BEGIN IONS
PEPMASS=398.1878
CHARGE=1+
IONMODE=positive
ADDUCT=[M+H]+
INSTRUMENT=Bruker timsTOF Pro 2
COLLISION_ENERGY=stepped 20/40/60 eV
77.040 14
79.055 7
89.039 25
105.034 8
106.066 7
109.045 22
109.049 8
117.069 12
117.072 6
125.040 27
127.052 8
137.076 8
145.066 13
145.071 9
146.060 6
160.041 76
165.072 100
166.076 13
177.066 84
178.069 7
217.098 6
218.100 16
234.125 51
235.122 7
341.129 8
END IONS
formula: C22H24FN3O3
groups: amide; urea; benzene ring; aryl fluoride
smiles: O=C(NCc1cccc(C(=O)NC2CC2)c1)NC1CCCOc2c(F)cccc21
